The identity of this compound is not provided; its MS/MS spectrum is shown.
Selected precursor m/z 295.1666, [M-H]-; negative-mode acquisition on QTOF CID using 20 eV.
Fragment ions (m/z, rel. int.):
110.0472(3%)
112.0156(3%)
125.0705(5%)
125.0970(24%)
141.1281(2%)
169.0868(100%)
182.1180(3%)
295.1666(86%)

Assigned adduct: [M-H]-. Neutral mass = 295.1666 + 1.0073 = 296.1739 Da.
Within 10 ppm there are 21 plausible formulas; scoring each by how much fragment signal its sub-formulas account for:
C15H24N2O4 +0.9 ppm, 100%
C13H26F2N2OS +1.6 ppm, 98%
C8H21FN8O3 +6.1 ppm, 98%
C11H20N8O2 +10.0 ppm, 100%
The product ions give C15H24N2O4 and C11H20N8O2 the same support; formula: C15H24N2O4 (+0.9 ppm, RDBE 5).
How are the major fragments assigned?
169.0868 C9H13O3-, loss of C6H10N2O
125.0970 C8H13O-, loss of C7H10N2O3
125.0705 C6H9N2O-, loss of C9H14O3
Give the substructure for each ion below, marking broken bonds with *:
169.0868 *C(=O)C(C)(CC(=O)O)CC(C)C
125.0705 *N(C)c1c(C)noc1C
Answer: 3-[(3,5-dimethyl-1,2-oxazol-4-yl)(methyl)carbamoyl]-3,5-dimethylhexanoic acid; C15H24N2O4; Cc1noc(C)c1N(C)C(=O)C(C)(CC(=O)O)CC(C)C
